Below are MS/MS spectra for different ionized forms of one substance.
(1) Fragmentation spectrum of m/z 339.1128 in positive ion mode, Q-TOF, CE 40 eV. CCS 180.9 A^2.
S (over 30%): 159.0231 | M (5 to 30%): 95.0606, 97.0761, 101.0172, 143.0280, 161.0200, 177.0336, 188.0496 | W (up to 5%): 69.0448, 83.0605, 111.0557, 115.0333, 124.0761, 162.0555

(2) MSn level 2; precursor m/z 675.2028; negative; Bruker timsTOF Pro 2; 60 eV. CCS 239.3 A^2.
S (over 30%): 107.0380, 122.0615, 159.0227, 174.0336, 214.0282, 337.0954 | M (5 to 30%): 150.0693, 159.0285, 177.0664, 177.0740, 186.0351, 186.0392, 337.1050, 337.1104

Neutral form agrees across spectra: 338.1055 from 339.1128 as [M+H]+; 338.1050 from 675.2028 as [2M-H]-.
1. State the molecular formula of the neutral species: C14H18N4O4S
2. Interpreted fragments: from the [2M-H]- precursor, 214.0282 C7H8N3O3S-, 177.0664 C9H9N2O2-, 174.0336 C5H8N3O2S-, 159.0227 C5H7N2O2S-, 122.0615 C7H8NO-
3. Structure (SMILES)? C(NS(=O)(=O)c1cn(C)c(C)n1)C(=O)Nc1cccc(OC)c1
